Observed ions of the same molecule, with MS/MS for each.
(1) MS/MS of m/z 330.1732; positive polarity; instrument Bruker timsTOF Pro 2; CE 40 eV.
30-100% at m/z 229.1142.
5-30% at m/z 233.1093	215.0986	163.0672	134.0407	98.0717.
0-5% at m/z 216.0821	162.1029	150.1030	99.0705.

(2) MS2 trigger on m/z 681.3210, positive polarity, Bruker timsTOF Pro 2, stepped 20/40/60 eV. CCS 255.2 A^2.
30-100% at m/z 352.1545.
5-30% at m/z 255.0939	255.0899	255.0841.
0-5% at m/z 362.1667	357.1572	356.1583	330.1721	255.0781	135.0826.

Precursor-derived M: 329.1659 from 330.1732 as [M+H]+; 329.1659 from 681.3210 as [2M+Na]+.
1. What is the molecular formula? C17H20FN5O
2. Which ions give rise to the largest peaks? from the [2M+Na]+ precursor, 352.1545 C17H20FN5NaO+; 255.0899 C13H13FN2NaO+
3. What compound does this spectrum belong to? 4-fluoro-2-({3-hydroxy-3-[(4-methyl-4H-1,2,4-triazol-3-yl)methyl]piperidin-1-yl}methyl)benzonitrile
4. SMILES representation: Cn1cnnc1CC1(O)CCCN(Cc2cc(F)ccc2C#N)C1
